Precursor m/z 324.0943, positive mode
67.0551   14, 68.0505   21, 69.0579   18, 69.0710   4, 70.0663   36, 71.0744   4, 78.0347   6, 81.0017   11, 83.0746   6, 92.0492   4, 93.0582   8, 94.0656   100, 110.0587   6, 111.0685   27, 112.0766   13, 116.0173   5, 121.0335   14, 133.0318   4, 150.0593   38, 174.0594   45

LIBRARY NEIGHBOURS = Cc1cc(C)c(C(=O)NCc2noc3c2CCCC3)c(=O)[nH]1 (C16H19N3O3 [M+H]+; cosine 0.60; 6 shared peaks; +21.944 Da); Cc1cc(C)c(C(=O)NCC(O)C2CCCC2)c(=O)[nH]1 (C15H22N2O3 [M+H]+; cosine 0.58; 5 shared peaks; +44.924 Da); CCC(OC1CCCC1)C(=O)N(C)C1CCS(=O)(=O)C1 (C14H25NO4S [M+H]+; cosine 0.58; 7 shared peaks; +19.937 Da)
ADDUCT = [M+H]+
NEUTRAL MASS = 323.0861
FORMULA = C12H21NO5S2
PRECURSOR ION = C12H22NO5S2+
SMILES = CS(=O)(=O)C1CCN(C(=O)CS(=O)(=O)C2CCCC2)C1
INSTRUMENT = Bruker timsTOF Pro 2
COLLISION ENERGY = 60 eV
CCS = 169.8
